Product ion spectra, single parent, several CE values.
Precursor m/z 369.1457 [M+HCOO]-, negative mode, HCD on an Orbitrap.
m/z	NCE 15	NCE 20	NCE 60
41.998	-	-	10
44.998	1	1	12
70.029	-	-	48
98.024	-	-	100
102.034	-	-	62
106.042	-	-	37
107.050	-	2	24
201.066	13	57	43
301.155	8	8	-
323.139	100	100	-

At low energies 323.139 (C19H19N2O3-) dominates the spectrum; 98.024 (C4H4NO2-) does so at high energies.
{"fragments": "323.139 C19H19N2O3-, 201.066 C11H9N2O2-, 107.050 C7H7O-, 106.042 C7H6O-, 102.034 C7H4N-, 98.024 C4H4NO2-, 70.029 C3H4NO-, 41.998 CNO-", "formula": "C19H20N2O3", "smiles": "COc1ccc(CC(C)(O)CNC(=O)c2cccc(C#N)c2)cc1"}
